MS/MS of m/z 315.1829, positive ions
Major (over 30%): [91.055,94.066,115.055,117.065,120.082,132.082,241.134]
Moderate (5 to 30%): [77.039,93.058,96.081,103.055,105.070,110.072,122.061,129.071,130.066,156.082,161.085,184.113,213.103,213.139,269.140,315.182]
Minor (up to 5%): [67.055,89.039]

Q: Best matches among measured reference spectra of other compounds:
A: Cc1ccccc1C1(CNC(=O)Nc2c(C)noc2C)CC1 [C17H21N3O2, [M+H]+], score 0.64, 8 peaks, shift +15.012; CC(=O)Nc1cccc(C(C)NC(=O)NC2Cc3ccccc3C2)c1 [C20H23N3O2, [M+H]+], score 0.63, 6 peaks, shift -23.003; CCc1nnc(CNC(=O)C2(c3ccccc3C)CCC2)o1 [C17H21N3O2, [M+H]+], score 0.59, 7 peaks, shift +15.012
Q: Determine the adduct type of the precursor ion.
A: [M+H]+
Q: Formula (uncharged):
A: C17H22N4O2
Q: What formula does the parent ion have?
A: C17H23N4O2+
Q: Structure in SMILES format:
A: CCOC(CNC(=O)Cn1cc(C2CC2)nn1)c1ccccc1
Q: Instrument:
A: Bruker timsTOF Pro 2
Q: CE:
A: 20/40/60 eV combined
